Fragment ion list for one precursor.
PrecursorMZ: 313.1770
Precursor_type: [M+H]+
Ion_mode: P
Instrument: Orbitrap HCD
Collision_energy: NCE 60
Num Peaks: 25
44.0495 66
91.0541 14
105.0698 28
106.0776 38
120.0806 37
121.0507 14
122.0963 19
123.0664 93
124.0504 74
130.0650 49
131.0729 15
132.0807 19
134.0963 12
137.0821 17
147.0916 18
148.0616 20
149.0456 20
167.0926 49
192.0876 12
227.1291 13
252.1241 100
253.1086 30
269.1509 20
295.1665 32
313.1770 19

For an [M+H]+ ion, the uncharged species has mass 313.1770 - 1.0073 = 312.1697 Da.
Formula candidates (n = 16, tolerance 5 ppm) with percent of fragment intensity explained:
C16H20N6O -0.4 ppm, 100%
C16H28N2S2 +1.1 ppm, 34%
C11H20F4N6 +3.7 ppm, 34%
C15H24N2O5 +3.8 ppm, 33%
C13H21FN6O2 -4.1 ppm, 76%
Formula C16H20N6O matches the most product ion signal (-0.4 ppm, 10 rings plus double bonds).
Formulas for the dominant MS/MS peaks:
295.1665 C16H19N6+, loss of water (H2O)
269.1509 C14H17N6+, loss of C2H4O
252.1241 C14H14N5+, loss of C2H7NO
148.0616 C6H6N5+, loss of C10H15NO
122.0963 C8H12N+, loss of C8H9N5O
120.0806 C8H10N+, loss of C8H11N5O
106.0776 C8H10+, loss of C8H11N6O
105.0698 C8H9+, loss of C8H12N6O
44.0495 C2H6N+, loss of C14H15N5O
Everything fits 2-((6-((3,5-dimethylphenyl)amino)-1-methyl-1H-pyrazolo[3,4-d]pyrimidin-4-yl)amino)ethanol, C16H20N6O, SMILES Cc1cc(C)cc(Nc2nc(NCCO)c3cnn(C)c3n2)c1.
Alternative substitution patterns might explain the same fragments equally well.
